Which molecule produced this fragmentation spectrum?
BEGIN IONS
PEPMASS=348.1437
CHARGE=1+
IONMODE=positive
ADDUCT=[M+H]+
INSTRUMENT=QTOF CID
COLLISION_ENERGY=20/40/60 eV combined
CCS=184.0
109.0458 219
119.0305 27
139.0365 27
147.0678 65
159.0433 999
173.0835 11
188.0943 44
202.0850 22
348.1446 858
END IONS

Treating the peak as [M+H]+ leaves a neutral of 348.1437 - 1.0073 = 347.1364 Da.
10 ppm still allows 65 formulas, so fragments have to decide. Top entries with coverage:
C14H17F4N5O -1.4 ppm, 100%
C17H16F3N5 +1.9 ppm, 100%
C14H23ClFN5S +5.0 ppm, 96%
C10H19FN9O2P -5.5 ppm, 98%
C16H20F3NO4 +5.7 ppm, 100%
Fragment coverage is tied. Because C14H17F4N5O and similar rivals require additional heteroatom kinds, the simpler C17H16F3N5 is chosen (+1.9 ppm; RDBE 11).
Observed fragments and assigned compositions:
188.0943 C9H10N5+, loss of C8H7F3
159.0433 C8H6F3+, loss of C9H11N5
147.0678 C7H7N4+, loss of C10H10F3N
109.0458 C7H6F+, loss of C10H11F2N5
Suggested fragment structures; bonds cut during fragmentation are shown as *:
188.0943 *N1CCN(c2nccnc2C#N)CC1
159.0433 *Cc1ccc(C(F)(F)F)cc1
Hit: 3-(4-{[4-(trifluoromethyl)phenyl]methyl}piperazin-1-yl)pyrazine-2-carbonitrile, C17H16F3N5, N#Cc1nccnc1N1CCN(Cc2ccc(C(F)(F)F)cc2)CC1
